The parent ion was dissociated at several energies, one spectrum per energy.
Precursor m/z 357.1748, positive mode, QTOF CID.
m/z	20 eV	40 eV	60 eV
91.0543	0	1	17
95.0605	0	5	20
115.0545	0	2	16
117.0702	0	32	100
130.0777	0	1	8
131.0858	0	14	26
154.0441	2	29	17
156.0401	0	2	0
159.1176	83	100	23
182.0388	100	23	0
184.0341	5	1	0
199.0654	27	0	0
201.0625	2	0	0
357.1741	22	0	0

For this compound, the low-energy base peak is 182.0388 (C7H8N3OS+) and the high-energy base peak is 117.0702 (C9H9+).
- Ion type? [M+H]+
- Which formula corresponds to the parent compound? C19H24N4OS
- In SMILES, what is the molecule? S(CC(=O)NC(C)c1ccc2c(c1)CCCC2)c1nc(C)cc(N)n1
- Which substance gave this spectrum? 2-[(4-amino-6-methylpyrimidin-2-yl)sulfanyl]-N-[1-(5,6,7,8-tetrahydronaphthalen-2-yl)ethyl]acetamide
